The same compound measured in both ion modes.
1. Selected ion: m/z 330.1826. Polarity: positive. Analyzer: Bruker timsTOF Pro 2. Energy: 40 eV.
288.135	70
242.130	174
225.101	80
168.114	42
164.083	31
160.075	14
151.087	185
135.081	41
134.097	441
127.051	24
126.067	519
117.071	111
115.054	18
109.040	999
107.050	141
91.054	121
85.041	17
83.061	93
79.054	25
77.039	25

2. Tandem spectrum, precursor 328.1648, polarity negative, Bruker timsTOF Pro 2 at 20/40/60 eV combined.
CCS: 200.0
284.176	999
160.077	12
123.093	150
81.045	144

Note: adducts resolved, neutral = 329.1753 from 330.1826 as [M+H]+; 329.1721 from 328.1648 as [M-H]-.
{"formula": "C18H23N3O3", "fragments": "from the [M-H]- precursor, 284.176 C17H22N3O-; 123.093 C7H11N2-; 81.045 C4H5N2-", "smiles": "CCC(NC(=O)c1cnn(C(C)C)c1C)(C(=O)O)c1ccccc1"}
